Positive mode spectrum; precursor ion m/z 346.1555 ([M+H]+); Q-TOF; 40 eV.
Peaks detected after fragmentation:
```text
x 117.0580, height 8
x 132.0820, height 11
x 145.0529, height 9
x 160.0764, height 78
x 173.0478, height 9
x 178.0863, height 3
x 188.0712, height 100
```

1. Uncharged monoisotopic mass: 345.1477
2. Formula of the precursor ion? C21H20N3O2+
3. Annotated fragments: 188.0712 C11H10NO2+; 173.0478 C10H7NO2+; 160.0764 C10H10NO+; 145.0529 C9H7NO+; 132.0820 C9H10N+; 117.0580 C8H7N+
4. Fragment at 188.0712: C11H10NO2+
5. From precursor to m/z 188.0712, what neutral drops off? C10H10N2
6. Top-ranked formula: C21H19N3O2
7. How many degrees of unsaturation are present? 14
8. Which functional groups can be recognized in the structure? amide; lactam; nitrile; benzene ring
9. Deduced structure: c1cc2c(cc1C(=O)NC1(c3cccc(C#N)c3)CC1)NC(=O)C2(C)C
